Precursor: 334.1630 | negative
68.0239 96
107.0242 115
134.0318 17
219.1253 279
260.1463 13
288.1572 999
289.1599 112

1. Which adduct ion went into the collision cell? [M+HCOO]-
2. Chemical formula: C13H19N7O
3. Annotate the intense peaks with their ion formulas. 288.1572 C13H18N7O-; 219.1253 C11H15N4O-; 107.0242 C5H3N2O-
4. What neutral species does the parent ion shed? CH2O2 (formic acid from the adduct) to 288.1572
5. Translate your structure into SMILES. CN(C)C1CN(C(=O)Cc2ncc[nH]2)CC1n1ccnn1
6. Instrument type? Bruker timsTOF Pro 2
7. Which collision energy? 20/40/60 eV combined
8. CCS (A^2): 258.6
